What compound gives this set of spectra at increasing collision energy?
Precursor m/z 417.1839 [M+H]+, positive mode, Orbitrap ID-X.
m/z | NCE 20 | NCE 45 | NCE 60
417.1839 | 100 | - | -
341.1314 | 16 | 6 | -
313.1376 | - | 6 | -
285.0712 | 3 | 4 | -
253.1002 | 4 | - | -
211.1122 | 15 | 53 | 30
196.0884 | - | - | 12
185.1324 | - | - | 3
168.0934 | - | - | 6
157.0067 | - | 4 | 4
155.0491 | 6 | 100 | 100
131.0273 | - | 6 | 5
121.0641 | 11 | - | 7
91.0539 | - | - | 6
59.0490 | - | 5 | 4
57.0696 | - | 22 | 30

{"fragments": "341.1314 C19H21N2O2S+, 211.1122 C15H15O+, 196.0884 C14H12O+, 57.0696 C4H9+", "formula": "C22H28N2O4S", "smiles": "COCCOC(=O)C1=C(C)N=C2SC(C)C(=O)N2C1c1ccc(C(C)(C)C)cc1"}
